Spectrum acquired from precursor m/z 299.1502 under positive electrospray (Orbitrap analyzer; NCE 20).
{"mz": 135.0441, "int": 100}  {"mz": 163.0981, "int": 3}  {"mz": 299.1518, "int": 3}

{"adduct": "[M+H]+", "candidate_formulas": "C16H18N4O2 (-0.2 ppm), C8H20ClFN8O (-1.1 ppm), C13H22ClF3N2 (+1.9 ppm); 15 CHNOPSFCl formulas within 5 ppm", "formula": "C16H18N4O2", "precursor_ion": "C16H19N4O2+", "fragments": "135.0441 C8H7O2+", "diagnostic_ions": "135.0441 = methylenedioxybenzyl or methoxybenzoyl", "class": "Piperazines", "groups": "tertiary amine, benzene ring, piperazine, pyrimidine", "smiles": "c1cnc(N2CCN(Cc3ccc4c(c3)OCO4)CC2)nc1", "name": "piribedil"}
